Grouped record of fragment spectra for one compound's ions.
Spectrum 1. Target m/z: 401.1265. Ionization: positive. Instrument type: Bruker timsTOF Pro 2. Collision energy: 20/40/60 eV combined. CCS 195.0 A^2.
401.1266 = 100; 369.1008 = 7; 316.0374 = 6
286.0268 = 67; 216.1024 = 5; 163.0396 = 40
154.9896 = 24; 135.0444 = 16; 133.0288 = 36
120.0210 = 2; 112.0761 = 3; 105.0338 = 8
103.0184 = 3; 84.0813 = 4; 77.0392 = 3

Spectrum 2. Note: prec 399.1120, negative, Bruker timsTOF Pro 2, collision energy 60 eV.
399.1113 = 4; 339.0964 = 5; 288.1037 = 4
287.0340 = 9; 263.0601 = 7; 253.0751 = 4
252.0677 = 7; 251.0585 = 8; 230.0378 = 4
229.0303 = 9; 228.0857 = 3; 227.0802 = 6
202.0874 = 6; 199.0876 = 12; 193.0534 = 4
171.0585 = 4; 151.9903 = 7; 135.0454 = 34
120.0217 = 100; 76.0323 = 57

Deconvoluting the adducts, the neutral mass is 400.1192 from 401.1265 as [M+H]+, 400.1193 from 399.1120 as [M-H]-.
{"formula": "C21H21ClN2O4", "fragments": "from the [M-H]- precursor, 252.0677 C15H10NO3-, 251.0585 C12H12ClN2O2-, 199.0876 C12H11N2O-, 135.0454 C8H7O2-, 76.0323 C6H4-", "smiles": "COC(=O)c1cccc(C(=O)Nc2ccc(C(=O)N3CCCCC3)c(Cl)c2)c1"}
